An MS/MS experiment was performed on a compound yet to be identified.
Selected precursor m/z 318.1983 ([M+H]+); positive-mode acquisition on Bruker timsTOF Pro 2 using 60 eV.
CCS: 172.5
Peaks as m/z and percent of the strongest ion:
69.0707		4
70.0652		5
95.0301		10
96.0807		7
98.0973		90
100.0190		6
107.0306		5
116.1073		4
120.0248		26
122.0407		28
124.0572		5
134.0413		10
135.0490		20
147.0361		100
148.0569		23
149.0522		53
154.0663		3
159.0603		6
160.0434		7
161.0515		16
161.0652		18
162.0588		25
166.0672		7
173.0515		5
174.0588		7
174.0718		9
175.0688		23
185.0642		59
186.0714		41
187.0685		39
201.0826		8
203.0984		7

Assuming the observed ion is [M+H]+, M is 318.1983 - 1.0073 = 317.1910 Da.
Within 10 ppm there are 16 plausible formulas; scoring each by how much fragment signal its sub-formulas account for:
C18H24FN3O +2.2 ppm, 100%
C17H29ClFNO -3.6 ppm, 53%
C10H23N9O3 -4.3 ppm, 70%
C11H21F2N9 +7.0 ppm, 53%
C13H27N5O2S +7.8 ppm, 96%
The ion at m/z 95.0301 discriminates the candidates: C18H24FN3O gives C6H4F+, while C13H27N5O2S offers no subformula.
Looks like C18H24FN3O is the answer: fragments fit, +2.2 ppm, RDBE 8.
Main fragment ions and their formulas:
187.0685 C11H8FN2+, loss of C7H17NO
186.0714 C12H9FN+, loss of C6H16N2O
185.0642 C12H8FN+, loss of C6H17N2O
162.0588 C9H7FN2+, loss of C9H18NO
149.0522 C8H6FN2+, loss of C10H19NO
147.0361 C8H4FN2+, loss of C10H21NO
122.0407 C7H5FN+, loss of C11H20N2O
120.0248 C7H3FN+, loss of C11H22N2O
98.0973 C6H12N+, loss of C12H13FN2O
Our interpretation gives 5-fluoro-2-{4-[2-(pyrrolidin-1-yl)ethoxy]piperidin-1-yl}benzonitrile (C18H24FN3O): N#Cc1cc(F)ccc1N1CCC(OCCN2CCCC2)CC1
